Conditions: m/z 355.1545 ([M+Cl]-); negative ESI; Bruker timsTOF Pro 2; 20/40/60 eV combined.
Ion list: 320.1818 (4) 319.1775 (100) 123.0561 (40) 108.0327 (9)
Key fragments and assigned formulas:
319.1775 C16H23N4O3-, 123.0561 C6H7N2O-
Deduce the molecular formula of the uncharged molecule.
C16H24N4O3
Structural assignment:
COc1cc(NC(=O)N2CC(N3CCOCC3)CC2C)ccn1
